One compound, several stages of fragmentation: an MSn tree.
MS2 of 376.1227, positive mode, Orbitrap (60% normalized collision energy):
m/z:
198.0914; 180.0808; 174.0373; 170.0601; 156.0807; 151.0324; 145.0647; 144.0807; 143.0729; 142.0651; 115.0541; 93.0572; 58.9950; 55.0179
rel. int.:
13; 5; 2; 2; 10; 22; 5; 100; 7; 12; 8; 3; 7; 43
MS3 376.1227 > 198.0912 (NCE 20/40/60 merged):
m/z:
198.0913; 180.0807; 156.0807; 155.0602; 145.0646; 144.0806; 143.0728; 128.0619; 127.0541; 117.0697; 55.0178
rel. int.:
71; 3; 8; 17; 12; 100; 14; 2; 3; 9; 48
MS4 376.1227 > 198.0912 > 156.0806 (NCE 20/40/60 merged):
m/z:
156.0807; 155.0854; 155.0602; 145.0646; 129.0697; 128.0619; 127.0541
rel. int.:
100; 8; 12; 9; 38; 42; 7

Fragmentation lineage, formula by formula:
C20H18N5OS+ -(C7H6N4S)-> C13H12NO+ -(C2H2O)-> C11H10N+
ADDUCT: [M+H]+
FORMULA: C20H17N5OS
SMILES: O=C(CCSc1nnnn1-c1ccccc1)Nc1cccc2ccccc12
NAME: N-(naphthalen-1-yl)-3-[(1-phenyl-1H-tetrazol-5-yl)sulfanyl]propanamide
